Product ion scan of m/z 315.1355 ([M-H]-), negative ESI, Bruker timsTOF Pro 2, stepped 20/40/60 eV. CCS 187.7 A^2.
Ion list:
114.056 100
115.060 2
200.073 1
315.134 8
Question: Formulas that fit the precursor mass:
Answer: C17H20N2O4 (+1.5 ppm), C14H21FN2O5 (-2.1 ppm), C7H19ClF2N10 (-7.3 ppm); 47 CHNOPSFCl formulas within 10 ppm
Question: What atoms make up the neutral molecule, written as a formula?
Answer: C17H20N2O4
Question: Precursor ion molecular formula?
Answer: C17H19N2O4-
Question: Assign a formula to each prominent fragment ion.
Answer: 114.056 C5H8NO2-
Question: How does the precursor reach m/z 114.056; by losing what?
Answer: C12H11NO2
Question: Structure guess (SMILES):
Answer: c1(CC(=O)N2CCCC2C(=O)O)ccc(N2CCCC2=O)cc1
